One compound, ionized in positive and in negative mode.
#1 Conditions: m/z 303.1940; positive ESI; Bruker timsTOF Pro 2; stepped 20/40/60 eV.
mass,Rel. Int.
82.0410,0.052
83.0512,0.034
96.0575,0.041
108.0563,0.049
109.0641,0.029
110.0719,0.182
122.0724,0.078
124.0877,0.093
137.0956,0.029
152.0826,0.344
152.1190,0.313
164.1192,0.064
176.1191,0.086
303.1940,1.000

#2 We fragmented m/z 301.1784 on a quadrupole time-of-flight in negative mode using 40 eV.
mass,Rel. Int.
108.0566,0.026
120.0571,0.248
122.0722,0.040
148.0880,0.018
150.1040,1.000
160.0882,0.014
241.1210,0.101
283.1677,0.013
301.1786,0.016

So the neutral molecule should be 302.1867 from 303.1940 as [M+H]+, 302.1857 from 301.1784 as [M-H]-.
What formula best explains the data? C15H22N6O
Note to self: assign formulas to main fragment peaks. from the [M-H]- precursor, 241.1210 C12H13N6-, 150.1040 C8H12N3-, 122.0722 C6H8N3-, 120.0571 C6H6N3-
Predicted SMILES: CCc1cc(C)nc(N(C)CC2OCCC2c2ncn[nH]2)n1
